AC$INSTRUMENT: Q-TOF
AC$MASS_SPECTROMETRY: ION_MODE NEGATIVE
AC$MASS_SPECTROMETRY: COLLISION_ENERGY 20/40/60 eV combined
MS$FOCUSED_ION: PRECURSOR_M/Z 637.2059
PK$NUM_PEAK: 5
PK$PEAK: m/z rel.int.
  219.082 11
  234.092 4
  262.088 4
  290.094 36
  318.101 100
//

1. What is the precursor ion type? [2M-H]-
2. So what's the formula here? C17H13N5O2
3. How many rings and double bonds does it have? 14
4. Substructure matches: amide, benzene ring, furan
5. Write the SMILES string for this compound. Cc1ccc2oc(C(=O)Nc3cccc(-c4nnn[nH]4)c3)cc2c1
